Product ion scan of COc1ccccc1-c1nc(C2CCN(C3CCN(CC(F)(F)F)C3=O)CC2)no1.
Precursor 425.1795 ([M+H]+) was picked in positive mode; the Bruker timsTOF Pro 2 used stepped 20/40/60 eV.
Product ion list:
{"m_z": [77.039, 108.072, 127.088, 135.045, 247.106, 260.140, 274.117, 425.181], "height": [0.074, 0.032, 0.044, 0.954, 0.050, 0.200, 0.027, 1.000]}
